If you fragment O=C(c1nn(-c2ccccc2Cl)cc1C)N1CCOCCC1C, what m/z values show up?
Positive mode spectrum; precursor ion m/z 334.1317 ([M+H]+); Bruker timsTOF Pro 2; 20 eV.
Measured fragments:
219.032  100 [C11H8ClN2O+]
237.043  5
262.075  26 [C13H13ClN3O+]
280.085  11 [C13H15ClN3O2+]
292.086  4 [C14H15ClN3O2+]
334.132  42 [C17H21ClN3O2+]
CCS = 176.8
